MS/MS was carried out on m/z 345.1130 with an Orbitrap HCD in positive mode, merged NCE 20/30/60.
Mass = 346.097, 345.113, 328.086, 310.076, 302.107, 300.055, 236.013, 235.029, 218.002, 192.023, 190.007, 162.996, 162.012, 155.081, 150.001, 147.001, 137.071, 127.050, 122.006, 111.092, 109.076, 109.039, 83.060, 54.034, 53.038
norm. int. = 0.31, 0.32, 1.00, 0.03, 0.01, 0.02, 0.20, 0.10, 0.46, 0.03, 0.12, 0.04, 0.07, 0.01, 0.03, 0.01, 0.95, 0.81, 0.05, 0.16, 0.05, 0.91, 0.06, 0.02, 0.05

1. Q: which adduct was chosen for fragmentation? [M+H]+
2. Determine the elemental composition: C15H16N6O2S
3. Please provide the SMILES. CCn1nc(C)cc1C(=O)Nc1nc(-c2c[nH]c(C(N)=O)c2)cs1
4. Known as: N-[4-(5-carbamoyl-1H-pyrrol-3-yl)-1,3-thiazol-2-yl]-1-ethyl-3-methyl-1H-pyrazole-5-carboxamide
